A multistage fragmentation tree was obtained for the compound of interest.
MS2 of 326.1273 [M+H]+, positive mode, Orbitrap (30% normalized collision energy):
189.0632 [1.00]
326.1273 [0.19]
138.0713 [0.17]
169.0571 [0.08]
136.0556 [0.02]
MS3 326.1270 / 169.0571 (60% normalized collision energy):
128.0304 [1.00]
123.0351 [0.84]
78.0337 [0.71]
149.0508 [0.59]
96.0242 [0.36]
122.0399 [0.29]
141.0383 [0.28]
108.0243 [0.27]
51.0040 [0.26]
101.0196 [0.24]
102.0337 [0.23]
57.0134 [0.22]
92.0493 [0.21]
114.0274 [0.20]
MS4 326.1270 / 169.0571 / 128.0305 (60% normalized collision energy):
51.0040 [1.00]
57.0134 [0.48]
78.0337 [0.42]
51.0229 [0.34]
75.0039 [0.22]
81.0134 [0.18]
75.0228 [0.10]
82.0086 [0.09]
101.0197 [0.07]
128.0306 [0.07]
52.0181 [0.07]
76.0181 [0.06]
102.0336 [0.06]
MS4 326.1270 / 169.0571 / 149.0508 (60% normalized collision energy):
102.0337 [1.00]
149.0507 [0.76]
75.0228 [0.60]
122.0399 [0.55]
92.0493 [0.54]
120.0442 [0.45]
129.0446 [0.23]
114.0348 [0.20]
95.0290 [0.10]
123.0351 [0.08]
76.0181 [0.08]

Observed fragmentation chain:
C16H16F4N3+, minus C8H9F2N gives C8H7F2N2+, minus C2H3N gives C6H4F2N+
C16H16F4N3+, minus C8H9F2N gives C8H7F2N2+, minus FH gives C8H6FN2+
Neutral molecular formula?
C16H15F4N3
Putative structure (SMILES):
Fc1ccc(N2CCN(c3ncccc3C(F)(F)F)CC2)cc1
